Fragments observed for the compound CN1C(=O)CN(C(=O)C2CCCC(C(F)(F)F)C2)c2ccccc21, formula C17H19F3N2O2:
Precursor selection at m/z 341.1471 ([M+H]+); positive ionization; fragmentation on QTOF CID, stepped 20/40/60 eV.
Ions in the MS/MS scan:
91.0546;0.13 103.0364;0.05 107.0736;0.09 109.0455;0.23 111.0612;0.48 119.0610;0.18 120.0683;0.13 131.0673;0.75 133.0768;0.27 135.0924;0.59 151.0735;0.35 163.0871;0.48 313.1527;0.20 341.1476;1.00
Collision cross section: 174.2
